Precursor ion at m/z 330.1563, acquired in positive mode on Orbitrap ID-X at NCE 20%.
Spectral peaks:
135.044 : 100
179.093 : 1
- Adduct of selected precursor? [M+H]+
- Top-ranked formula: C16H19N5O3
- Structure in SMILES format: O=C(NCc1ccc2c(c1)OCO2)N1CCC(n2nccn2)CC1
